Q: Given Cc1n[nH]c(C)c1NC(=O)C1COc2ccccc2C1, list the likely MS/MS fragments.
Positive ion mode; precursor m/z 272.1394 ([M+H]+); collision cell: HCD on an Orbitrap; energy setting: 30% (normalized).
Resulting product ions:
95.0600 35 C5H7N2+
105.0695 8 C8H9+
112.0866 100 C5H10N3+
133.0644 44 C9H9O+
148.0753 41 C9H10NO+
166.0971 8 C8H12N3O+
176.1070 13
272.1396 41 C15H18N3O2+
